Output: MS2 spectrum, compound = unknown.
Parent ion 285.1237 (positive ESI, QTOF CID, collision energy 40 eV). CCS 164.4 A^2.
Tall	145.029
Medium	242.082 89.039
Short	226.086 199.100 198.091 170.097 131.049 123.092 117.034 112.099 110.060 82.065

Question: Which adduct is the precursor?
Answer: [M+H-CH3OH]+
Question: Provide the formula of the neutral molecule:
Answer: C17H20N2O4
Question: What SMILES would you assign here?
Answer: CNC(=O)C1(COC)CCCN1C(=O)c1cc2ccccc2o1
